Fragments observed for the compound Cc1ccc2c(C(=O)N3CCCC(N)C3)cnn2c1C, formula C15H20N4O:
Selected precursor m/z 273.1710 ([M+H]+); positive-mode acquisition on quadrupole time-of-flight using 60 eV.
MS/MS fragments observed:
173.0713:100[C10H9N2O+] 145.0766:86[C9H9N2+] 77.0391:58 91.0548:55 116.0511:29[C8H6N+] 118.0650:28 117.0568:27 104.0501:16 115.0548:14 102.0343:9
